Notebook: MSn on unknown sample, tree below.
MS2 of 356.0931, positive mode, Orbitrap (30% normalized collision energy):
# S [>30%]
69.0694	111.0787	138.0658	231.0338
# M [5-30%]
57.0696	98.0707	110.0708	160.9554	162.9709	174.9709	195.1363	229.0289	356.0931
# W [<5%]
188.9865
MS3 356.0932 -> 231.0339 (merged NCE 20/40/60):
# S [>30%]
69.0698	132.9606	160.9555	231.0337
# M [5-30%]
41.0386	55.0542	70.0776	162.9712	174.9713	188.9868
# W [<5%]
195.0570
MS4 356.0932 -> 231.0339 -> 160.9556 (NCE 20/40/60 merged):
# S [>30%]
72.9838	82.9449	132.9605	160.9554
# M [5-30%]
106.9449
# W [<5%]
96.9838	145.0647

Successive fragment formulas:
C16H20Cl2N3O2+ -(C5H7N3O)-> C11H13Cl2O+ -(C5H10)-> C6H3Cl2O+
1. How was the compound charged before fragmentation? [M+H]+
2. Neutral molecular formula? C16H19Cl2N3O2
3. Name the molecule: 1-(2,4-dichlorophenoxy)-1-(3,5-dimethyl-1H-1,2,4-triazol-1-yl)-3,3-dimethyl-2-butanone
4. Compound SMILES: Cc1nc(C)n(C(Oc2ccc(Cl)cc2Cl)C(=O)C(C)(C)C)n1
